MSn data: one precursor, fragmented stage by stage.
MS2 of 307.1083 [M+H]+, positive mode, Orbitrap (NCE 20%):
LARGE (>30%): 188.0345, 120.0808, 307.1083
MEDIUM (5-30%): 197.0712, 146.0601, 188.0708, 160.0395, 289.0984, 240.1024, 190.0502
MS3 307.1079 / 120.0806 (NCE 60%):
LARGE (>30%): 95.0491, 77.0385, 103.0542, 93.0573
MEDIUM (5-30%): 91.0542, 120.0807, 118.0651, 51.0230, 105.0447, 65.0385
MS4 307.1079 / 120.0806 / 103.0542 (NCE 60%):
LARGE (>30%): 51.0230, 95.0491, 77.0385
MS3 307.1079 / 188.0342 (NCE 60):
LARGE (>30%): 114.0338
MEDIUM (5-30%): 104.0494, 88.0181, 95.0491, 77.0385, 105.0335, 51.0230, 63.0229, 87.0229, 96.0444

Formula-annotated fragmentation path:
C18H15N2O3+, minus C10H5NO3 gives C8H10N+, minus H3N gives C8H7+
C18H15N2O3+, minus C8H9N gives C10H6NO3+
formula	C18H14N2O3
name	Tyrphostin AG 528
smiles	N#CC(=Cc1ccc(O)c(O)c1)C(=O)N1CCc2ccccc21
